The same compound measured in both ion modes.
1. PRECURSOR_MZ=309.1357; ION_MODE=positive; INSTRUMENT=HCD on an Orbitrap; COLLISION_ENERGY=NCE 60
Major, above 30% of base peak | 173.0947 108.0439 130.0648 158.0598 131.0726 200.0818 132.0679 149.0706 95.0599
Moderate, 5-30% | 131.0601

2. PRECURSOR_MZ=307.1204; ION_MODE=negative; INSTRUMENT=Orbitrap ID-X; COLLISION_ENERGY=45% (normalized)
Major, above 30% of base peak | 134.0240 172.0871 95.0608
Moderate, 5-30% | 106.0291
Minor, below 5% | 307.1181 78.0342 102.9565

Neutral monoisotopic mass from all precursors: 308.1284 from 309.1357 as [M+H]+; 308.1277 from 307.1204 as [M-H]-.
- MolecularFormula: C17H16N4O2
- Annotated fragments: from the [M+H]+ precursor, 200.0818 C11H10N3O+; 173.0947 C10H11N3+; 108.0439 C6H6NO+; 95.0599 C5H7N2+
- Annotated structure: Cc1cc(C)n(-c2ccc(C(=O)Nc3ccc(O)cc3)cn2)n1
- What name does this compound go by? 6-(3,5-DIMETHYL-1H-PYRAZOL-1-YL)-N-(4-HYDROXYPHENYL)PYRIDINE-3-CARBOXAMIDE
